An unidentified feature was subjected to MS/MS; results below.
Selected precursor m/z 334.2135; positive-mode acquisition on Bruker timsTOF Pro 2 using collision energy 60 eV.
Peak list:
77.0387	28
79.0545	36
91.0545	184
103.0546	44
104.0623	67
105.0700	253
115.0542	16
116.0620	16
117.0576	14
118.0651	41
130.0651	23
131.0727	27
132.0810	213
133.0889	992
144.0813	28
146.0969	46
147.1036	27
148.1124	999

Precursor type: [M+H]+
What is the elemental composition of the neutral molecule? C18H27N3O3
Annotation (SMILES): c1ccccc1CC(C(=O)N1CCCN(C(=O)OC)CC1)N(C)C
Annotated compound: methyl 4-[2-(dimethylamino)-3-phenylpropanoyl]-1,4-diazepane-1-carboxylate
